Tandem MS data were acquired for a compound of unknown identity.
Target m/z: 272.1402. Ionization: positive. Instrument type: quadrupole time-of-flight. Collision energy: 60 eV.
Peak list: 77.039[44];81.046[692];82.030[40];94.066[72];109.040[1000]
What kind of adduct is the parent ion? [M+H]+
Which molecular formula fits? C15H17N3O2
What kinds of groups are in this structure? amide; benzene ring
Translate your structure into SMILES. CC(C)N(C(=O)Cn1ncccc1=O)c1ccccc1
